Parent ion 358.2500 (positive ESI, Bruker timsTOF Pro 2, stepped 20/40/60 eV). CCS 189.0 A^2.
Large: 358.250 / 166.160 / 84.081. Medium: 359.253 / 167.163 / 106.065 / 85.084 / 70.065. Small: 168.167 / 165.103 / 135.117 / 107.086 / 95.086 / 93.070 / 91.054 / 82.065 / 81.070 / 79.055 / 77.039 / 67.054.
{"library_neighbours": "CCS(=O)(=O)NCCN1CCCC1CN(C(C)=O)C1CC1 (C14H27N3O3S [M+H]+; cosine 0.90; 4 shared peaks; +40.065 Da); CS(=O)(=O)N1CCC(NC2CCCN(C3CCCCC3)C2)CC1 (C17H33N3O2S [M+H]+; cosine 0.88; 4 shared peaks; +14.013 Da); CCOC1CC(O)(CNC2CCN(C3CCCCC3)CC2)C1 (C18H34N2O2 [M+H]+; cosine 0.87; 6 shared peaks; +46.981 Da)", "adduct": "[M+H]+", "formula": "C21H31N3O2", "groups": "amide, tertiary amine, benzene ring, pyrrolidine", "smiles": "NC(=O)CCN(C(=O)CN1CCCC1C1CCCCC1)c1ccccc1"}
